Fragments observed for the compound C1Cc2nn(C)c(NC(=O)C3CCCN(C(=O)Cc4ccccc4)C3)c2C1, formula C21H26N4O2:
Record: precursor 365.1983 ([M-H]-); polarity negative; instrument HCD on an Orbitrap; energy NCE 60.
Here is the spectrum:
[83.050, 6](C5H7O-) [121.064, 2](C6H7N3-) [134.072, 3](C7H8N3-) [136.088, 100](C7H10N3-) [247.157, 40](C13H19N4O-)
